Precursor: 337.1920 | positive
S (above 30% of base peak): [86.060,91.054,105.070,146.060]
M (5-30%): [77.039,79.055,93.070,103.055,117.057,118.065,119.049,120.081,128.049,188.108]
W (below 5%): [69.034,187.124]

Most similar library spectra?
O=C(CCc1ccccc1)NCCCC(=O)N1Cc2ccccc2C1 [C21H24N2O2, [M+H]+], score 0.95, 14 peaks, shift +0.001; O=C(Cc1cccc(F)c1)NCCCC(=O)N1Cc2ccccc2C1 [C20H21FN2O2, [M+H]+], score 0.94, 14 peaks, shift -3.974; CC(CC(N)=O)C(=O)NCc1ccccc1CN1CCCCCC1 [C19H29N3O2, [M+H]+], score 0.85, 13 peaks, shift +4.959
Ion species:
[M+H]+
Molecular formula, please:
C21H24N2O2
Fragment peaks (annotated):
146.060 C9H8NO+; 118.065 C8H8N+; 105.070 C8H9+; 91.054 C7H7+; 86.060 C4H8NO+
Is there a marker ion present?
91.054 = benzyl/tropylium, 77.039 = phenyl
Give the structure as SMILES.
Cc1ccccc1CC(=O)NCCCC(=O)N1Cc2ccccc2C1
Which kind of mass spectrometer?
Bruker timsTOF Pro 2
Which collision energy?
60 eV
CCS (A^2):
187.3
